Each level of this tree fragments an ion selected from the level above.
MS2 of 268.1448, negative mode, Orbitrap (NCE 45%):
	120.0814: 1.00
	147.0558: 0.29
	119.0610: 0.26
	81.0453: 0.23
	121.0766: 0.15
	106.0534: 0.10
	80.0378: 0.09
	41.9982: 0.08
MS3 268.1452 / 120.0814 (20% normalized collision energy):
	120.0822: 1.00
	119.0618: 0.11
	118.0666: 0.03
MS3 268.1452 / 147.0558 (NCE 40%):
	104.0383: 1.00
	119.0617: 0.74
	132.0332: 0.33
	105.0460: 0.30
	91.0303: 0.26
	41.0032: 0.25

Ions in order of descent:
C16H18N3O-, minus C8H8N2O gives C8H10N-
C16H18N3O-, minus C8H11N gives C8H7N2O-
Ionized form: [M-H]-. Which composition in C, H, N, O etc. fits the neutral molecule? C16H19N3O. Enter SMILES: Cc1ccc(NC(=O)C2CC2c2cncn2C)cc1C.
